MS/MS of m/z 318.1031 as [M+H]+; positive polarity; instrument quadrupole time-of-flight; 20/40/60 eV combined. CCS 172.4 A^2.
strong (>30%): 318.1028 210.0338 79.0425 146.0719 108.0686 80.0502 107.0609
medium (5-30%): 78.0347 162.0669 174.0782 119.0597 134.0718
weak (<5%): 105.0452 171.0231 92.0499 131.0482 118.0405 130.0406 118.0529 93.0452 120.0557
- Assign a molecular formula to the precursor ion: C14H16N5O2S+
- For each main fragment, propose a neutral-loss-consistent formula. 210.0338 C8H8N3O2S+, 146.0719 C8H8N3+, 79.0425 C5H5N+
- Give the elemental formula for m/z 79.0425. C5H5N+
- Which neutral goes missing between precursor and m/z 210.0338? C6H8N2
- Molecular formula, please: C14H15N5O2S
- Rings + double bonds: 10
- Can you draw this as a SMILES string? c1ccc(N(C)S(=O)(=O)c2cnc3c(c2)c(C)nn3C)nc1
- What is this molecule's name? N,1,3-trimethyl-N-(pyridin-2-yl)-1H-pyrazolo[3,4-b]pyridine-5-sulfonamide
